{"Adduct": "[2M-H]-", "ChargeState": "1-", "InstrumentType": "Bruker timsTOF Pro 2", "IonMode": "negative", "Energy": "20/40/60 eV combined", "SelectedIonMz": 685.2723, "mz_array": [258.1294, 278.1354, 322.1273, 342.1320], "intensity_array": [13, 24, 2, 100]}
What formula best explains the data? C17H20F3NO3.
